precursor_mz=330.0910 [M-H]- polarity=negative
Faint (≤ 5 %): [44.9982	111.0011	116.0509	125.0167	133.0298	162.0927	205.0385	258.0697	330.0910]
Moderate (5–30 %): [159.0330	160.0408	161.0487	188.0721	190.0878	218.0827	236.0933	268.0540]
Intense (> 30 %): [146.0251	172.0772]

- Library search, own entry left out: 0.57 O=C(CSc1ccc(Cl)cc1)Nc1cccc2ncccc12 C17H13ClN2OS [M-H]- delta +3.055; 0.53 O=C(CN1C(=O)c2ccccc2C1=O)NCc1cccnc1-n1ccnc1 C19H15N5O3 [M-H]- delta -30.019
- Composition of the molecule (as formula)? C18H18ClNO3
- Which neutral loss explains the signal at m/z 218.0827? C6H5Cl
- Top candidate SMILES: O=C(c1ccc(Cl)cc1)c1ccccc1C(=O)NC(CC)CO
- Instrument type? Orbitrap ID-X
- Energy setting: NCE 30%
